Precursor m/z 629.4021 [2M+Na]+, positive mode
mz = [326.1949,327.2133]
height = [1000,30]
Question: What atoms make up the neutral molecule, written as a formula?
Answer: C16H25N5O
Question: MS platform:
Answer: Bruker timsTOF Pro 2
Question: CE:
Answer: 20 eV
Question: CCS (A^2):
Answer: 253.8
